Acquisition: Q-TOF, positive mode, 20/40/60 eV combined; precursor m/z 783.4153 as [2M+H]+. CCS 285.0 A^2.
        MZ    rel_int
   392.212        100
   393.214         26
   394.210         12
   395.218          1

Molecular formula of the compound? C19H29N5O2S.
